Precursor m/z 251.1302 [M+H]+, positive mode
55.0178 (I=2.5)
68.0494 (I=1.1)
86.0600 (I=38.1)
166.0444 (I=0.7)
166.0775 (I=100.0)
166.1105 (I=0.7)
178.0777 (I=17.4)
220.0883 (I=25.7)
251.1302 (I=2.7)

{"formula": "C12H15FN4O", "fragments": "220.0883 C11H11FN3O+; 178.0777 C9H9FN3+; 166.0775 C8H9FN3+; 86.0600 C4H8NO+", "rdbe": "7", "smiles": "CNC(=O)CCNc1nc2ccc(F)cc2n1C", "name": "3-[(6-fluoro-1-methyl-1H-1,3-benzodiazol-2-yl)amino]-N-methylpropanamide", "instrument": "Orbitrap ID-X", "collision_energy": "30% (normalized)"}
